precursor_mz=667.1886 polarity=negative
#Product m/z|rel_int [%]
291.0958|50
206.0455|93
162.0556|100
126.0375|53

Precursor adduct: [2M-H]-. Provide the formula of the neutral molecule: C16H18N2O4S. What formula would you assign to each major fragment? 162.0556 C9H8NO2-; 126.0375 C6H8NS-. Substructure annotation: carboxylic acid; amide; methoxy; benzene ring; thiazole. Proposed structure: COCc1cc(NC(=O)c2scnc2C(C)C)cc(C(=O)O)c1. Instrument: Bruker timsTOF Pro 2. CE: 60 eV. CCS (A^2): 272.6.
